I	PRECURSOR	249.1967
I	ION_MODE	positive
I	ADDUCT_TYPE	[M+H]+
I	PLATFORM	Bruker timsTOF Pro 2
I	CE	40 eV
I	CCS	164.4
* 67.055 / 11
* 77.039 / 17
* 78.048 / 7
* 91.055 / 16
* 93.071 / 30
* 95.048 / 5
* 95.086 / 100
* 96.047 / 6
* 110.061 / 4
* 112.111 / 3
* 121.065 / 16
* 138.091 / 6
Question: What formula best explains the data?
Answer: C15H24N2O
Question: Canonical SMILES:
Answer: C1=CCCC(NC(=O)C2CC3CC(N)C3C2)CC1
